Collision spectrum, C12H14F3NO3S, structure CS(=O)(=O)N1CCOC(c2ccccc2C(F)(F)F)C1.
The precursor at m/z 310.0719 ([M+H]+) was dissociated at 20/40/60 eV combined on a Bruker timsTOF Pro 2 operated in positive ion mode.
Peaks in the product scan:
128.050 <172>, 130.065 <111>,
131.073 <73>, 133.045 <127>,
148.056 <217>, 151.036 <66>,
160.056 <75>, 180.062 <317>,
188.069 <77>, 198.053 <96>,
200.069 <813>, 231.087 <999>
